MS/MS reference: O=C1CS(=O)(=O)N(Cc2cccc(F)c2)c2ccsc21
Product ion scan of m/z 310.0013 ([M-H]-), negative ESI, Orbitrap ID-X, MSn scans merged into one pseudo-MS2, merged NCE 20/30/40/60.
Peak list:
136.9939:100[C6H3NOS-] 246.0392:24[C13H9FNOS-] 310.0010:22[C13H9FNO3S2-] 81.9882:12[C4H2S-] 80.9804:5[C4HS-] 81.9756:5 49.0082:4 200.9555:4[C6H3NO3S2-] 212.0516:3 82.9961:2[C4H3S-]
